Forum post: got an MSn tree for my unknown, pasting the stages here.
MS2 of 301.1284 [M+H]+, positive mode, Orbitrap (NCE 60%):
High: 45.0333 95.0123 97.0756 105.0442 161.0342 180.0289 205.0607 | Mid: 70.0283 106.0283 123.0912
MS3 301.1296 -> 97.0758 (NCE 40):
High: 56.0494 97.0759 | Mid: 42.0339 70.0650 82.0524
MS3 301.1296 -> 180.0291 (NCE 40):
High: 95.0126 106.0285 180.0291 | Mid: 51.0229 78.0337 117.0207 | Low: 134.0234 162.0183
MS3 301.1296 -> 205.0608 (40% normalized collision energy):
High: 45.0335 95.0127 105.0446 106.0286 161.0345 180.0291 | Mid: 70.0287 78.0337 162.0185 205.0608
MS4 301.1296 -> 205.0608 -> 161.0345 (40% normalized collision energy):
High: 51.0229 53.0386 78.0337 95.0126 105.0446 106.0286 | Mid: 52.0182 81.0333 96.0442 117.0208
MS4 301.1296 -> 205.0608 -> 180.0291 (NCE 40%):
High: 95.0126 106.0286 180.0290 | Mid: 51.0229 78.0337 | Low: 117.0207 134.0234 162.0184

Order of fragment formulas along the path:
C15H17N4O3+ -(C10H8N2O3)-> C5H9N2+
C15H17N4O3+ -(C5H8N2)-> C10H9N2O3+ -(C2H4O)-> C8H5N2O2+
1. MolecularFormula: C15H16N4O3
2. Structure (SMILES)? Cc1cc(C)n(CCNC(=O)c2cc(-c3ccco3)on2)n1
